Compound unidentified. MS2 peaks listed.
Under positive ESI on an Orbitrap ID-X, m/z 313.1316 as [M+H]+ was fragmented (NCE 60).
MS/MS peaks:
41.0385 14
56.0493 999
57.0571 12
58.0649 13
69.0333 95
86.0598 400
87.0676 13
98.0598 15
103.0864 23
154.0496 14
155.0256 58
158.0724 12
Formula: C15H21ClN2O3
Smiles: Cc1cc(Cl)ccc1OCCCC(=O)NN1CCOCC1
Name: 4-(4-Chloro-2-methylphenoxy)-N-(4-morpholinyl)butanamide
